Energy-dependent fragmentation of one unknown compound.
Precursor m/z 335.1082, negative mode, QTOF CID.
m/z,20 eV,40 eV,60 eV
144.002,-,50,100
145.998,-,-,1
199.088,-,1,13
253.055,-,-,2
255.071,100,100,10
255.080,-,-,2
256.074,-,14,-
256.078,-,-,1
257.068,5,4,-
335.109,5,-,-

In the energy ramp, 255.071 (C12H13ClFN2O-) starts as the base peak and 144.002 (C6H4ClFN-) ends as it.
What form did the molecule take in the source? [M-H]-
Based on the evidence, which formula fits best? C16H18ClFN4O
Give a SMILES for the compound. N1(Cc2ncc[nH]2)CCC(C(=O)Nc2ccc(F)c(Cl)c2)CC1
Give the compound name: N-(3-chloro-4-fluorophenyl)-1-[(1H-imidazol-2-yl)methyl]piperidine-4-carboxamide
